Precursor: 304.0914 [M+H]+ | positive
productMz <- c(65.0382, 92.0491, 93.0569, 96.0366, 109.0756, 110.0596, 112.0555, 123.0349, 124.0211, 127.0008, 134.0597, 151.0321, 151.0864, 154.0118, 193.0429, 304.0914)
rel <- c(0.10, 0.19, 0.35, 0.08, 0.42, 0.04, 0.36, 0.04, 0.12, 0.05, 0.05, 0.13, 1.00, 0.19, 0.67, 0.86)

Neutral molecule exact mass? 303.0842
Which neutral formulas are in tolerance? C15H14FN3OS (-0.1 ppm), C13H16F2NO3P (+1.8 ppm), C7H18FN5O3S2 (+2.0 ppm); 24 CHNOPSFCl formulas within 5 ppm
What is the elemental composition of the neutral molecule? C15H14FN3OS
List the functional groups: amide, aniline nitrogen, benzene ring, aryl fluoride
Can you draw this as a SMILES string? CC(=O)Nc1ccc(NC(=S)Nc2ccc(F)cc2)cc1
Instrument: Orbitrap ID-X
Collision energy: stepped or merged NCE 20/30/60
